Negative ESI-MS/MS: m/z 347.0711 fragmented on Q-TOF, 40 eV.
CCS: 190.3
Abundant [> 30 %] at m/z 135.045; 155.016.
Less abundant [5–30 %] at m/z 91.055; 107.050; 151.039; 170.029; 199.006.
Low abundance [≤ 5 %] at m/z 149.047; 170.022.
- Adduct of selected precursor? [M-H]-
- what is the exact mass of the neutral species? 348.0780
- Precursor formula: C16H15N2O5S-
- The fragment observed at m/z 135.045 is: C8H7O2-
- From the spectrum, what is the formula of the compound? C16H16N2O5S
- What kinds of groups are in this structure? carboxylic acid, amide, sulfonamide, benzene ring
- Predicted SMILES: Cc1cc(C(=O)O)ccc1S(=O)(=O)NC(C(N)=O)c1ccccc1
